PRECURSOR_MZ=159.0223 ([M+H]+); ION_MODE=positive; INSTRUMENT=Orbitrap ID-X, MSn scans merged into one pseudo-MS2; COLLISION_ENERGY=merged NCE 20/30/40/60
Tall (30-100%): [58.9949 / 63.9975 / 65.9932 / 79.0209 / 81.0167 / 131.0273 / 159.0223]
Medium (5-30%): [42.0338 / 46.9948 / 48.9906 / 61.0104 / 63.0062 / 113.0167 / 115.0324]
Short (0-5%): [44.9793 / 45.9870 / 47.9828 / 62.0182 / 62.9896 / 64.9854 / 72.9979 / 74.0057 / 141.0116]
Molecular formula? C5H6N2O2S. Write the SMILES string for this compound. Cc1nnc(CC(=O)O)s1.
